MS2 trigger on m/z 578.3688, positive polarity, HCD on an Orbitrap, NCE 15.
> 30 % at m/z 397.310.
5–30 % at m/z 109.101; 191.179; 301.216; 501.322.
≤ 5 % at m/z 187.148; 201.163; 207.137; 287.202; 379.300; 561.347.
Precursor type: [M+NH4]+
Calc. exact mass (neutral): 560.3349
Which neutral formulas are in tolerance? C32H48O8 (+0.1 ppm), C31H51F3OS2 (+2.9 ppm), C28H47ClF6N2 (+3.2 ppm), C20H43F3N10O5 (-3.6 ppm), C25H53O11P (+4.3 ppm); 107 CHNOPSFCl formulas within 5 ppm
Formula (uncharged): C32H48O8
Exercise: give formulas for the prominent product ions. 501.322 C30H45O6+; 397.310 C27H41O2+; 301.216 C20H29O2+; 191.179 C14H23+; 109.101 C8H13+
So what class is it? Triterpenoids
From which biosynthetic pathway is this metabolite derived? Terpenoids / Triterpenoids / Dammarane and Protostane triterpenoids
SMILES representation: CC(=O)OC1CC2C3(C)CCC(OC(=O)CC(=O)O)C(C)(C)C3CCC2(C)C2(C)CCC(C3(C)CCC(=O)O3)C12
It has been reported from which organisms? Betula pendula
